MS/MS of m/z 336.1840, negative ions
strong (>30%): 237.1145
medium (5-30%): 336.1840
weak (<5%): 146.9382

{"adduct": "[M-H]-", "formula": "C19H23N5O", "fragments": "237.1145 C14H13N4-", "name": "N-BUTYL-2-{5,7-DIMETHYL-2-PHENYL-[1,2,4]TRIAZOLO[1,5-A]PYRIMIDIN-6-YL}ACETAMIDE", "smiles": "CCCCNC(=O)Cc1c(C)nc2nc(-c3ccccc3)nn2c1C", "instrument": "Orbitrap ID-X", "collision_energy": "NCE 20%"}
